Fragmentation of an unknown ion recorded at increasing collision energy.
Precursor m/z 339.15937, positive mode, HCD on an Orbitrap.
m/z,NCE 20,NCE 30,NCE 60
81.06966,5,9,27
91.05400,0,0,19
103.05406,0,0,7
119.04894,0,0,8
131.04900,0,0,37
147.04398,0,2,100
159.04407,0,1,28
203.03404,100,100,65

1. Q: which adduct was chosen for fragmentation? [M+H]+
2. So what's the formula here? C21H22O4
3. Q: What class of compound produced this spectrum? Lipids and lipid-like molecules > Prenol lipids > Terpene lactones
4. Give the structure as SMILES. c12cc3oc(=O)ccc3c(OCC=C(C)CCC=C(C)C)c1cco2
5. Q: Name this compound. Bergamottin
6. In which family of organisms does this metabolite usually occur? Rutaceae
